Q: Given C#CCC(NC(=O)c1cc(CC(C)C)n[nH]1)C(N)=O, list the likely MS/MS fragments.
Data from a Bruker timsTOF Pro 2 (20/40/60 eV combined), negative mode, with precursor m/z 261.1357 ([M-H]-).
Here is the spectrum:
65.0150 (4%) <C3HN2->
105.0333 (5%)
123.0930 (9%) <C7H11N2->
148.0883 (12%) <C8H10N3->
166.0989 (100%) <C8H12N3O->
191.1176 (3%)
204.1004 (6%)
218.1307 (9%) <C12H16N3O->
243.1254 (29%) <C13H15N4O->
261.1358 (10%) <C13H17N4O2->
Ion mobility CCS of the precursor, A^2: 167.9
